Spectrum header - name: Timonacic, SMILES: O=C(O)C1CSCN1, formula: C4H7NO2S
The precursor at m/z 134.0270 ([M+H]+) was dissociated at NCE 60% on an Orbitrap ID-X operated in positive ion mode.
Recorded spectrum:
**High (30-100%)** 58.9947 [C2H3S+] / 88.0211 [C3H6NS+]
**Mid (5-30%)** 42.0336 [C2H4N+] / 44.0493 [C2H6N+] / 61.0103 [C2H5S+]
**Low (0-5%)** 76.0212 [C2H6NS+] / 86.9895 [C3H3OS+]
